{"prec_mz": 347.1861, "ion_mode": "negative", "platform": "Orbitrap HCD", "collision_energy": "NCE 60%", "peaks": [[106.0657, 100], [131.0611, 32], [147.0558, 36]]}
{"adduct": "[M-H]-", "neutral_mass": "348.1950", "formula": "C21H24N4O", "rdbe": "12", "name": "1-(2-ethyl-4-phenylpiperazin-1-yl)-2-{1H-pyrrolo[2,3-b]pyridin-3-yl}ethan-1-one", "smiles": "CCC1CN(c2ccccc2)CCN1C(=O)Cc1c[nH]c2ncccc12"}
